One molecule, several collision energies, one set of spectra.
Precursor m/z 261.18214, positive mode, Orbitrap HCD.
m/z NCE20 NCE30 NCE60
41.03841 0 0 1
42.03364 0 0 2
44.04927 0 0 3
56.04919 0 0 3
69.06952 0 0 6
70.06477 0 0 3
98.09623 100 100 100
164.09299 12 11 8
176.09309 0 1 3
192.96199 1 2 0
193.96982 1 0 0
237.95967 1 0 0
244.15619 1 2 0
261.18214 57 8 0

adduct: [M+H]+
fragments: 164.09299 C7H10N5+; 98.09623 C6H12N+
formula: C13H20N6
smiles: CN(CC1CCNCC1)c1ncnc2c1cnn2C
